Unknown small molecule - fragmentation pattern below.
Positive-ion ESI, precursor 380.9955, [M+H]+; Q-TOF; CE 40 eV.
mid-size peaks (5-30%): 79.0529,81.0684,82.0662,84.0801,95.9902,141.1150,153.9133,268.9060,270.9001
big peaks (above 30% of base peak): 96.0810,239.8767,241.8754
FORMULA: C12H17BrN2O3S2
SMILES: Cc1nc(S(=O)(=O)N2CCC3(CCCOC3)C2)sc1Br
